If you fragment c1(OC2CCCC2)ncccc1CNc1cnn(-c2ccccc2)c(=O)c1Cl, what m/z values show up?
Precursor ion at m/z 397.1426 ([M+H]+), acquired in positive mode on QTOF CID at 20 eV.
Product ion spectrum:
[
{108.045, 30.5} "C6H6NO+"
{176.108, 2.6} "C11H14NO+"
{222.043, 100.0} "C10H9ClN3O+"
{329.081, 78.2} "C16H14ClN4O2+"
{397.143, 85.7} "C21H22ClN4O2+"
]
